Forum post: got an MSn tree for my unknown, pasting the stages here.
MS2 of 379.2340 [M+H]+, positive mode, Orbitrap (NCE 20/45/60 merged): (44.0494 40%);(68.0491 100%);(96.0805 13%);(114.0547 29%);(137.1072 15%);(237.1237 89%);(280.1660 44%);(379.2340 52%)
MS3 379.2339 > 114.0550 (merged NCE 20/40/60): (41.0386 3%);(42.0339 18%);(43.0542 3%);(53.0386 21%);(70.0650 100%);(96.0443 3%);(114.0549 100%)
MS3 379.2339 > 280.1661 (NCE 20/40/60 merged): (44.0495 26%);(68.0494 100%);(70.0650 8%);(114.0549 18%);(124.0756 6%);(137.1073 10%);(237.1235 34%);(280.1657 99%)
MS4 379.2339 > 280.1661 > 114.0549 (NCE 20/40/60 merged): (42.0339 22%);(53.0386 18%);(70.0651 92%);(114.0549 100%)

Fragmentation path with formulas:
C19H31N4O4+ -(C14H23N3O2)-> C5H8NO2+
C19H31N4O4+ -(C5H9NO)-> C14H22N3O3+ -(C9H14N2O)-> C5H8NO2+
Formula	C19H30N4O4
Smiles	CCC(=O)N1CC2OC(=O)N(C3CCN(CC(=O)N(C)C4CC4)CC3)C2C1
